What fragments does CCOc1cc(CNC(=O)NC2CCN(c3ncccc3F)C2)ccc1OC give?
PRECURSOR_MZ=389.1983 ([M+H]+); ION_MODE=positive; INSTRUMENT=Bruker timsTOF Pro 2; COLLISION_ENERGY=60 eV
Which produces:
S 30-100%: [137.060 [C8H9O2+],165.087,122.037]
M 5-30%: [94.042,96.025 [C5H3FN+],150.059 [C8H7FN2+]]
W 0-5%: [125.052 [C6H6FN2+],109.066,163.068 [C9H8FN2+],107.050,79.055]
